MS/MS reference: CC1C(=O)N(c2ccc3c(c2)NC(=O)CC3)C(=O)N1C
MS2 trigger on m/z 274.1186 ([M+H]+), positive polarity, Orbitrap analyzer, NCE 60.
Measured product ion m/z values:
high: m/z 58.0649 147.0552 171.0554 189.0660
mid: m/z 55.0177 135.0551 161.0709
